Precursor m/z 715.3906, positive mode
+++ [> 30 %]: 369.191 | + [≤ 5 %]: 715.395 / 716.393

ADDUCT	[2M+Na]+
NEUTRAL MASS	346.2005
FORMULA	C18H26N4O3
PRECURSOR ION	C36H52N8NaO6+
INSTRUMENT	Bruker timsTOF Pro 2
COLLISION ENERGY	20/40/60 eV combined
CCS	266.0
